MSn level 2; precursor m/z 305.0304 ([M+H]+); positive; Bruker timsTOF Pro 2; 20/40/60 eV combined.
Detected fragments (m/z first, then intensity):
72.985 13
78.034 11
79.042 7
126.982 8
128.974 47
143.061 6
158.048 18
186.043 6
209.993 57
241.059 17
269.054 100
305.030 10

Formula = C12H8ClF3N2O2
Smiles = O=C(c1ccc(Cl)o1)N(CC(F)(F)F)c1ccccn1
